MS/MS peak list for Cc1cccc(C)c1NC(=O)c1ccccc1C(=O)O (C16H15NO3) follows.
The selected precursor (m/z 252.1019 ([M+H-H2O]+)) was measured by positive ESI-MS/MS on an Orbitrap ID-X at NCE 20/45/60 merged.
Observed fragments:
[77.038, 31]
[79.054, 345]
[95.049, 198]
[103.054, 172]
[105.033, 67]
[105.070, 399]
[130.029, 168]
[133.028, 237]
[219.068, 31]
[224.107, 35]
[234.092, 51]
[252.102, 1000]
